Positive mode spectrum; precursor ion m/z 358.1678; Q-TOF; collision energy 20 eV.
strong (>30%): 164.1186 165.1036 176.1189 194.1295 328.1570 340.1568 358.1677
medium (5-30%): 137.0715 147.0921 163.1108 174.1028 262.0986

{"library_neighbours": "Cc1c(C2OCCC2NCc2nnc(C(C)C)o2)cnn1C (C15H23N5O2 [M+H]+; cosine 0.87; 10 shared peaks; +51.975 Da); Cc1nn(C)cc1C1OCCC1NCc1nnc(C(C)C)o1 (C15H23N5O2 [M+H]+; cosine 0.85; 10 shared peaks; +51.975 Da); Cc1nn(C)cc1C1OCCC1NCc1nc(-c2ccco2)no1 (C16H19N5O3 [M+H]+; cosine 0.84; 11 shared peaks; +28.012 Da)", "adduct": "[M+H]+", "formula": "C18H20FN5O2", "precursor_ion": "C18H21FN5O2+", "smiles": "Cc1nn(C)cc1C1OCCC1NCc1nc(-c2ccc(F)cc2)no1"}
